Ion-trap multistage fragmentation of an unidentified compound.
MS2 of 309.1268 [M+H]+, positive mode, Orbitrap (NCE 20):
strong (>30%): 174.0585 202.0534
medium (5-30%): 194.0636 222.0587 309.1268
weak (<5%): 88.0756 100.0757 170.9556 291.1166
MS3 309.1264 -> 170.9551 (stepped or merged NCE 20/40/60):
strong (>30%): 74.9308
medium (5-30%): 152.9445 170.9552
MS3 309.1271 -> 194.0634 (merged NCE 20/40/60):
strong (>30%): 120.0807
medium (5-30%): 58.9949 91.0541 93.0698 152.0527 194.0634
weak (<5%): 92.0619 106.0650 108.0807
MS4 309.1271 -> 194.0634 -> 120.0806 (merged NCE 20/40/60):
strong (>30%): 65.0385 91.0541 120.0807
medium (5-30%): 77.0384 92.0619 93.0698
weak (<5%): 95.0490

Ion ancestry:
C15H21N2O3S+ -(C5H9NO2)-> C10H12NOS+ -(C2H2OS)-> C8H10N+
So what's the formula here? C15H20N2O3S
What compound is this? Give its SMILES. Cc1ccc(NC(=O)CSCC(=O)N2CCOCC2)cc1
